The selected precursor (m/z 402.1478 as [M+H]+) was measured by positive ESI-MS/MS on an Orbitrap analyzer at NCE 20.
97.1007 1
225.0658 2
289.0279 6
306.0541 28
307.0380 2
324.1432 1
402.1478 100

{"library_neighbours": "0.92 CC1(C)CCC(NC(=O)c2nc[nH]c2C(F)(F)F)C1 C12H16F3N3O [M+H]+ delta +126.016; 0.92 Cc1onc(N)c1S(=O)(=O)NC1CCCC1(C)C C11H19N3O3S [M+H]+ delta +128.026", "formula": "C20H23N3O4S", "fragments": "306.0541 C13H12N3O4S+; 289.0279 C13H9N2O4S+", "smiles": "O=C1c2cc(S(=O)(=O)NC3CCCCCC3)ccc2Oc2cccnc2N1C"}
